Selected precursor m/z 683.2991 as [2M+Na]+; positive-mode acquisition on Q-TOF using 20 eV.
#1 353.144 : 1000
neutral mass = 330.1544
formula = C19H20F2N2O
fragments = 353.144 C19H20F2N2NaO+
